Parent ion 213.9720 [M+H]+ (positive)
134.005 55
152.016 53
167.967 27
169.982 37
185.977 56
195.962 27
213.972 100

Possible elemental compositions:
C7H4NO3PS (-1.1 ppm), C8H4ClNO2S (-1.9 ppm), C4H2F3N3S2 (+2.3 ppm), C5H2ClF2NO4 (+3.2 ppm)
Which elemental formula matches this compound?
C8H4ClNO2S
Annotated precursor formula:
C8H5ClNO2S+
Which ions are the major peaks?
195.962 C8H3ClNOS+; 185.977 C7H5ClNOS+; 169.982 C7H5ClNS+; 167.967 C7H3ClNS+; 134.005 C7H4NS+
MS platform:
Orbitrap ID-X
Collision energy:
45% (normalized)
